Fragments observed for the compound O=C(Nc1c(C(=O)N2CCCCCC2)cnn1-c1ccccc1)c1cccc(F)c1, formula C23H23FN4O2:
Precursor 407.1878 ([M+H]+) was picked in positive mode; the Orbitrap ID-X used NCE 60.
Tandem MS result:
100.1118,14 (C6H14N+) / 113.0395,3 / 123.0238,100 (C7H4FO+) / 212.0456,3 (C11H6N3O2+) / 264.0930,7 (C16H11FN3+) /
308.0828,14 (C17H11FN3O2+)
